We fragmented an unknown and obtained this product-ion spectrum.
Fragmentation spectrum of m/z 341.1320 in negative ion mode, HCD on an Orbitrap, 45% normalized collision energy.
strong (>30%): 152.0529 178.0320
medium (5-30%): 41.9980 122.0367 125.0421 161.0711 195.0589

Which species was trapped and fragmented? [M-H]-. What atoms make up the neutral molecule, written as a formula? C19H22N2O2S. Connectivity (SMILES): CCC(C(=O)Nc1sc2c(c1C(N)=O)CCCC2)c1ccccc1. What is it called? 2-[(2-phenylbutanoyl)amino]-4,5,6,7-tetrahydro-1-benzothiophene-3-carboxamide.
